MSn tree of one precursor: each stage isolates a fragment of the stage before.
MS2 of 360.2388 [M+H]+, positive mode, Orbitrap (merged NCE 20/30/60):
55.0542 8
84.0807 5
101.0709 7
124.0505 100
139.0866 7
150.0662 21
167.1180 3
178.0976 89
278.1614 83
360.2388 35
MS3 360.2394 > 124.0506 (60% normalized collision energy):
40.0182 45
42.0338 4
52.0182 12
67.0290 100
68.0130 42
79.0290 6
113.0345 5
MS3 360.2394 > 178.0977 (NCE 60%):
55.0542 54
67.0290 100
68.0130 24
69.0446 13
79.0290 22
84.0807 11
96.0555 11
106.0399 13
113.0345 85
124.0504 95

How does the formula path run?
C19H30N5O2+ -(C14H24N2O)-> C5H6N3O+
C19H30N5O2+ -(C10H18N2O)-> C9H12N3O+
1. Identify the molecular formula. C19H29N5O2
2. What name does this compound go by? 1-{1-[6-(cyclohexyloxy)pyrazin-2-yl]piperidin-4-yl}-1,3-diazinan-2-one
3. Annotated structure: O=C1NCCCN1C1CCN(c2cncc(OC3CCCCC3)n2)CC1
